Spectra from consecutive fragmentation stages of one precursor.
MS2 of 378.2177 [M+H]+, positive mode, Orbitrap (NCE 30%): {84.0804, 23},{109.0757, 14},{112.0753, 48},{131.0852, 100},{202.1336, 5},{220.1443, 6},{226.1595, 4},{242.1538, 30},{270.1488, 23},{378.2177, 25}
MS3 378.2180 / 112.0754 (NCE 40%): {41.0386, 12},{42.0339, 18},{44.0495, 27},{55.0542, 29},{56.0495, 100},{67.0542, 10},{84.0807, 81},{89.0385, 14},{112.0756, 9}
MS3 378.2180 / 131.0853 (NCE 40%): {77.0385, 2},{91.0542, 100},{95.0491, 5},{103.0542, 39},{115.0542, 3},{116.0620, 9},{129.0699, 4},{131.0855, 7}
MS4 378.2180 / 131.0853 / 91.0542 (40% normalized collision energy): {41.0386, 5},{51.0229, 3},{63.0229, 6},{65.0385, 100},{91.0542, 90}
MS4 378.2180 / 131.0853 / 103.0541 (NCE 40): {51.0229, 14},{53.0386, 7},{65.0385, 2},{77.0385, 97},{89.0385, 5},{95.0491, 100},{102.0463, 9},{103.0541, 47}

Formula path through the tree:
C23H28N3O2+, minus C17H18N2O gives C6H10NO+
C23H28N3O2+, minus C13H17N3O2 gives C10H11+, minus C3H4 gives C7H7+
C23H28N3O2+, minus C13H17N3O2 gives C10H11+, minus C2H4 gives C8H7+
Q: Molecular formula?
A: C23H27N3O2
Q: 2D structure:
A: Cc1ccc(NC(=O)C2CCCN(C(=O)C3(c4ccccc4)CCC3)C2)nc1
